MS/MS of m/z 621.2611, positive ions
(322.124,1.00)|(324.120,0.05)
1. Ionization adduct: [2M+Na]+
2. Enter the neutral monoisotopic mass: 299.1355
3. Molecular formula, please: C15H22FNO2S
4. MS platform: Bruker timsTOF Pro 2
5. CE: 40 eV
6. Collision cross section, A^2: 240.3
